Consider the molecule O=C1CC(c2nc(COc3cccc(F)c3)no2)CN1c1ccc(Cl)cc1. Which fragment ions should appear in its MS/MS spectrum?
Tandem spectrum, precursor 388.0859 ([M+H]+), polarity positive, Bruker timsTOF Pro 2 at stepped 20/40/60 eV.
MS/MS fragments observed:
   Ion m/z  INTENSITY        Ion
================================
   77.0399          6
   95.0303         31     C6H4F+
   97.0456         12     C6H6F+
  111.0004          8
  122.0408          5
  125.0405         18    C7H6FO+
  130.0658         11
  131.0733          6     C9H9N+
  138.0113         15
  140.0274        100
  150.0356         30
  167.0623         45
  194.0374         42
  221.0729         87
  222.0323          6
  249.0675         46
  388.0863         64 C19H16ClFN3O3+
Collision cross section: 182.4
